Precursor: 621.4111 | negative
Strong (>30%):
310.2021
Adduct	[2M-H]-
Neutral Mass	311.2097
Formula	C17H29NO4
Instrument	Bruker timsTOF Pro 2
Collision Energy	40 eV
Ccs	272.4
